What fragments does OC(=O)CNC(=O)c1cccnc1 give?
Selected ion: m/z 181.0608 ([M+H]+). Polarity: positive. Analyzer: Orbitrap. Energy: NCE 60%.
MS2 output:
53.0383;0.077 78.0334;0.142 79.0412;1.000 80.0491;0.862
96.0440;0.244 107.0600;0.420 108.0440;0.248 117.0444;0.118
135.0549;0.465
